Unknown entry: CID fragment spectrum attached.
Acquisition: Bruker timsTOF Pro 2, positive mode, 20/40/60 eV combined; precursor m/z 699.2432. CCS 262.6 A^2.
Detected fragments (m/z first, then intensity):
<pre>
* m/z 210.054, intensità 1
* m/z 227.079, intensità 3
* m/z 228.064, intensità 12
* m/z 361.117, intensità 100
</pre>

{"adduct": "[2M+Na]+", "neutral_mass": "338.1267", "formula": "C19H18N2O4", "groups": "carboxylic acid; amide; benzene ring", "smiles": "CC(=O)N1c2ccccc2CC1C(=O)NC(C(=O)O)c1ccccc1"}
